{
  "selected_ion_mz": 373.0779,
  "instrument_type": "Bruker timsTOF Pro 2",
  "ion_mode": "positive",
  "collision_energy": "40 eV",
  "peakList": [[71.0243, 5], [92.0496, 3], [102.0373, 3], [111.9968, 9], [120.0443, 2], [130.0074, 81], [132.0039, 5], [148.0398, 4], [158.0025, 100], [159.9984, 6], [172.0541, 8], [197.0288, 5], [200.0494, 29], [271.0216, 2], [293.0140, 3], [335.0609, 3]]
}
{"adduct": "[M+H]+", "precursor_ion": "C14H15F2N4O4S+", "formula": "C14H14F2N4O4S", "rdbe": "9", "smiles": "CCCn1c(O)nnc1SCC(=O)Nc1ccc2c(c1)OC(F)(F)O2", "name": "N-(2,2-difluoro-1,3-dioxaindan-5-yl)-2-[(5-hydroxy-4-propyl-4H-1,2,4-triazol-3-yl)sulfanyl]acetamide"}
